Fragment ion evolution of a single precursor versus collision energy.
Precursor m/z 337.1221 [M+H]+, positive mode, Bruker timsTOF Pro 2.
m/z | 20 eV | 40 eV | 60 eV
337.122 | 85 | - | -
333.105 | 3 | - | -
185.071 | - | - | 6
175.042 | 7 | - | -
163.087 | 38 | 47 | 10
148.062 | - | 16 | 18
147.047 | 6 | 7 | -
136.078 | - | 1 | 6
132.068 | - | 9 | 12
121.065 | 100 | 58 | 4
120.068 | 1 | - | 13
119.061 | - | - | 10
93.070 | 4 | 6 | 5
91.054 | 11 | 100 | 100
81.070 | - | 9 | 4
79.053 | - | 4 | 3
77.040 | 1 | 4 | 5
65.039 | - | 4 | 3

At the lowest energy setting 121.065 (C8H9O+) is the base peak; at the highest, 91.054 (C7H7+) is.
- Product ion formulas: 163.087 C9H11N2O+; 121.065 C8H9O+; 120.068 C7H8N2+; 91.054 C7H7+
- Suggest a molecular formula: C16H20N2O4S
- Canonical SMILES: COc1ccccc1Cc1noc(CC2CCCS(=O)(=O)C2)n1
